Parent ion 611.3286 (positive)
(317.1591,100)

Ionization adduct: [2M+Na]+
State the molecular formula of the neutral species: C14H22N4O3
Fragmentation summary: 317.1591 C14H22N4NaO3+
Instrument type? Bruker timsTOF Pro 2
Which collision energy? 20 eV
Collision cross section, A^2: 249.4
